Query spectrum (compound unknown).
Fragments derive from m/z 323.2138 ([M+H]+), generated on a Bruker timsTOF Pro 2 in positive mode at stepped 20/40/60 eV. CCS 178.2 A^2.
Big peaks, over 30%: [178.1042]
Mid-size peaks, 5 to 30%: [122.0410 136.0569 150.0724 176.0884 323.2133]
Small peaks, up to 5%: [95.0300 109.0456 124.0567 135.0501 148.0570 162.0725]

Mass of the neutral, [M+H]+ basis: 323.2138 - 1.0073 = 322.2065 Da
Q: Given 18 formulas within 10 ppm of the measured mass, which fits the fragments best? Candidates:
C18H27FN2O2 +2.7 ppm, 99%
C13H30N4O3S +8.3 ppm, 13%
C16H35O2PS -9.4 ppm, 13%
C23H27F -9.8 ppm, 4%
Unlike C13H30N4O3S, C18H27FN2O2 can explain m/z 95.0300, namely as C6H4F+.
We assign C18H27FN2O2, which fits the MS/MS peaks best (+2.7 ppm; RDBE = 6).
Top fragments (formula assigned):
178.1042 C11H13FN+, loss of C7H15NO2
176.0884 C11H11FN+, loss of C7H17NO2
150.0724 C9H9FN+, loss of C9H19NO2
148.0570 C9H7FN+, loss of C9H21NO2
136.0569 C8H7FN+, loss of C10H21NO2
122.0410 C7H5FN+, loss of C11H23NO2
95.0300 C6H4F+, loss of C12H24N2O2
Formula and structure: C18H27FN2O2; OC(CNC1CCCN(c2cccc(F)c2)C1)CC1(O)CCC1
